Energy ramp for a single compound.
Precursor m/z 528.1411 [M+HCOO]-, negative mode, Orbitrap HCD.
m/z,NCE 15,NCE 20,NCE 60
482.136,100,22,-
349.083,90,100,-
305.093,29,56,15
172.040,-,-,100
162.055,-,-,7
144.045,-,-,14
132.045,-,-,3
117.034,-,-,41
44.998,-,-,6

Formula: C27H21N3O6
Smiles: O=C(Cn1c(=O)n(Cc2ccc3c(c2)OCO3)c(=O)c2oc3ccccc3c21)NCc1ccccc1
